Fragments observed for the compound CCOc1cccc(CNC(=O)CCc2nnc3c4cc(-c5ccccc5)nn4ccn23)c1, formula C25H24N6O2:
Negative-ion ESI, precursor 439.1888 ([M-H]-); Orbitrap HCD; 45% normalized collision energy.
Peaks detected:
204.102,0.31; 234.077,1.00; 288.088,0.41 [C16H10N5O-]
